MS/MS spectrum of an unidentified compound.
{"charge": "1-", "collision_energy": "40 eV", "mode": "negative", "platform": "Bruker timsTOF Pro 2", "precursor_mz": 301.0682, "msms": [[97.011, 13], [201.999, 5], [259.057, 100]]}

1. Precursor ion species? [M-H]-
2. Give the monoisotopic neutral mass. 302.0759
3. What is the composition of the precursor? C12H17N2O3S2-
4. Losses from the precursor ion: C2H2O (ketene) to 259.057
5. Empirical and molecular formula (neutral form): C12H18N2O3S2
6. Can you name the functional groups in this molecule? amide, sulfonamide, piperidine, thiophene
7. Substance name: N-(1-acetylpiperidin-4-yl)-5-methylthiophene-2-sulfonamide
8. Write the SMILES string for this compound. CC(=O)N1CCC(NS(=O)(=O)c2ccc(C)s2)CC1
